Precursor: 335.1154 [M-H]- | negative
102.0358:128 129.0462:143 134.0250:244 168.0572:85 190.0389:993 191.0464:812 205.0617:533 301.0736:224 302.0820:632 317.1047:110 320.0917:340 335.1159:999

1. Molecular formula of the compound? C18H16N4O3
2. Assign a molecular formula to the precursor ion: C18H15N4O3-
3. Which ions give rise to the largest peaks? 302.0820 C17H10N4O2-; 205.0617 C10H9N2O3-; 191.0464 C9H7N2O3-
4. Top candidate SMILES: CNC(=O)c1cc(OC)ccc1NC(=O)c1cnc2ccccc2n1
5. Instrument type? Bruker timsTOF Pro 2
6. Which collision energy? 20/40/60 eV combined
7. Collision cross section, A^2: 181.1
